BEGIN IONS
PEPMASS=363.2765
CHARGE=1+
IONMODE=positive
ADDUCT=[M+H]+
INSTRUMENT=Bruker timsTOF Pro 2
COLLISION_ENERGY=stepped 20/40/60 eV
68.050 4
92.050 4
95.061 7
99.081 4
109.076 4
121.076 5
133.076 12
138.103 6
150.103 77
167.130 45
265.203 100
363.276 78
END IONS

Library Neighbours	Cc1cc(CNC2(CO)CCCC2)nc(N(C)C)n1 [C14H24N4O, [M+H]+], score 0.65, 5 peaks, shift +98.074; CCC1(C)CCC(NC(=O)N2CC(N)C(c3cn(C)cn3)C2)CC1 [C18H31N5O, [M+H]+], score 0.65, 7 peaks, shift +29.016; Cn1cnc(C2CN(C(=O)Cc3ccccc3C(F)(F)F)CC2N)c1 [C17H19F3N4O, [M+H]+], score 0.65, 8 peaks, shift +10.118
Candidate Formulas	C13H34N10S (+1.0 ppm), C20H34N4O2 (+2.9 ppm), C15H35ClN8 (+5.3 ppm), C15H32F2N8 (-7.1 ppm); 13 CHNOPSFCl formulas within 10 ppm
Formula	C20H34N4O2
Precursor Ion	C20H35N4O2+
Groups	amide, pyrrolidine, pyrazole
Smiles	Cn1cc(C2CN(C(=O)CC(C)(C)C)CC2NC(=O)CC(C)(C)C)cn1
Name	rac-N-[(3R,4S)-1-(3,3-dimethylbutanoyl)-4-(1-methyl-1H-pyrazol-4-yl)pyrrolidin-3-yl]-3,3-dimethylbutanamide
